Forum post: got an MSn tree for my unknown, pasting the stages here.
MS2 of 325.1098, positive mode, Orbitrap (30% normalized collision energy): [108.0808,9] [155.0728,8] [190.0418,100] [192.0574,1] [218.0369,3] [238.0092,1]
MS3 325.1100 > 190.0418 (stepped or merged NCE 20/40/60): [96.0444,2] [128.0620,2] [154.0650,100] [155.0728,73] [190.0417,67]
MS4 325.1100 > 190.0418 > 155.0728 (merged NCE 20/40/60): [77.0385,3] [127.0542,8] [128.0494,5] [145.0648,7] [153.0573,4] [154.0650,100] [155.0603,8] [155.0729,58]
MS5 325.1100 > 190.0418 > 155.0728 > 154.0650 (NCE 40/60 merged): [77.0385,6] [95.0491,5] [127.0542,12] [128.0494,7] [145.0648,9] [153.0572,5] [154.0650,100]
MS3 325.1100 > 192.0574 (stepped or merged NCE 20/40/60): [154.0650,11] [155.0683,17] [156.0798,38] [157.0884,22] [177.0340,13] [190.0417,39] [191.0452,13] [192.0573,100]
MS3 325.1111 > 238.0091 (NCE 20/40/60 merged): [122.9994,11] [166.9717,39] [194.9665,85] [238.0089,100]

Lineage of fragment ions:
C19H18ClN2O+ -(C8H9NO)-> C11H9ClN+ -(Cl)-> C11H9N+ -(H)-> C11H8N+
C19H18ClN2O+ -(C8H7NO)-> C11H11ClN+
Q: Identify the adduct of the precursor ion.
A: [M+H]+
Q: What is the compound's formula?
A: C19H17ClN2O
Q: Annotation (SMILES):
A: Cc1ccccc1NC(=O)Cc1cccn1-c1ccc(Cl)cc1
Q: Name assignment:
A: 2-[1-(4-chlorophenyl)-1H-pyrrol-2-yl]-N-(2-methylphenyl)acetamide
